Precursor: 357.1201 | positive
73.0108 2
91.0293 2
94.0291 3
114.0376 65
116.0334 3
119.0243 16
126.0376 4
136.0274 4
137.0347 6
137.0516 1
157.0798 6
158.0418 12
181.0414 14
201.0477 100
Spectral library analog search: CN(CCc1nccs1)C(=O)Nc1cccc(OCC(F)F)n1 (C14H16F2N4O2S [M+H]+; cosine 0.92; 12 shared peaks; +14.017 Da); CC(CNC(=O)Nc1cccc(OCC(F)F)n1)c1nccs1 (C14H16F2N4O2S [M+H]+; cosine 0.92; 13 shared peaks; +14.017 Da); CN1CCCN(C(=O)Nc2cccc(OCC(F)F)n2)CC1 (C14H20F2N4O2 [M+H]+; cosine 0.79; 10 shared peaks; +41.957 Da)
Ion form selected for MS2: [M+H]+
Neutral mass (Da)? 356.1119
Formulas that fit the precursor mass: C14H25FO5S2 (+0.2 ppm), C15H18F2N4O2S (+2.7 ppm), C17H24O4S2 (+3.4 ppm), C15H21FN4OS2 (-3.5 ppm), C17H21FO5S (+9.7 ppm); 100 CHNOPSFCl formulas within 10 ppm
State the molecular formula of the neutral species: C15H18F2N4O2S
Fragmentation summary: 181.0414 C8H6FN2O2+, 158.0418 C7H6F2NO+, 157.0798 C7H13N2S+, 119.0243 C6H3N2O+, 114.0376 C5H8NS+
Structure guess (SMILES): Cc1cnc(CCN(C)C(=O)Nc2cccc(OCC(F)F)n2)s1
Instrument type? Bruker timsTOF Pro 2
Energy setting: 40 eV
CCS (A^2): 181.1
